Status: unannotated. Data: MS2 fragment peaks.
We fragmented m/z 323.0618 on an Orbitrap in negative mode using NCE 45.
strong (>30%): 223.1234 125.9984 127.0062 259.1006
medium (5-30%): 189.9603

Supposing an [M-H]- ion, M works out to 323.0618 + 1.0073 = 324.0691 Da.
49 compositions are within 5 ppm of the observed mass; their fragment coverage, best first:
C15H17ClN2O2S -2.6 ppm, 100%
C7H16Cl2F2N6O2 +3.4 ppm, 68%
C12H20O6S2 -3.3 ppm, 60%
Fragment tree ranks C15H17ClN2O2S first (-2.6 ppm, RDBE 8).
Main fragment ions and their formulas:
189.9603 C5H3ClN2O2S-, loss of C10H13
127.0062 C5H4ClN2-, loss of C10H12O2S
125.9984 C5H3ClN2-, loss of C10H13O2S
Structural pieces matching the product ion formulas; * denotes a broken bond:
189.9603 *S(=O)(=O)Nc1ccc(Cl)cn1
127.0062 *Nc1ccc(Cl)cn1
125.9984 *Nc1ccc(Cl)cn1
Output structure Cc1cc(C)c(C)c(S(=O)(=O)Nc2ccc(Cl)cn2)c1C, formula C15H17ClN2O2S.
